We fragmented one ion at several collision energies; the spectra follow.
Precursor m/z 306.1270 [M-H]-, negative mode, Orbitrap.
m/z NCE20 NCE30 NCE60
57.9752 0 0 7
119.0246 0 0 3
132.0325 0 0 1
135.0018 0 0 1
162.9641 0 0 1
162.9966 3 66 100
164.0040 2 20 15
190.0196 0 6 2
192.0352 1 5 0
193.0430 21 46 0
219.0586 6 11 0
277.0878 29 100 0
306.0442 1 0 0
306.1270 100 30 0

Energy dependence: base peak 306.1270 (C15H20N3O2S-) at low CE -> 162.9966 (C7H3N2OS-) at high CE.
FRAGMENTS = 277.0878 C13H15N3O2S-; 219.0586 C11H11N2OS-; 193.0430 C9H9N2OS-; 164.0040 C7H4N2OS-; 162.9966 C7H3N2OS-
FORMULA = C15H21N3O2S
CLASS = Organoheterocyclic compounds / Benzimidazoles
NAME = Fabomotizole
SMILES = CCOc1ccc2nc(SCCN3CCOCC3)[nH]c2c1
